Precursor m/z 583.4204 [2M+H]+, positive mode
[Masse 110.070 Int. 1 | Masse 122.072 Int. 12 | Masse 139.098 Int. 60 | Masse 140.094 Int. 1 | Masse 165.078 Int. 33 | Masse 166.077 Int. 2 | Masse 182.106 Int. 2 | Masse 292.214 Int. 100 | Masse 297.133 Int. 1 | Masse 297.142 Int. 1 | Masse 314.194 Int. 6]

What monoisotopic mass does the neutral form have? 291.2059. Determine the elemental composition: C15H25N5O. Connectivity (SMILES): CC(C)CC1(CNC(=O)NCc2nnc3n2CCC3)CC1. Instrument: Bruker timsTOF Pro 2. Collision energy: stepped 20/40/60 eV. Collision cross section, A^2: 242.3.
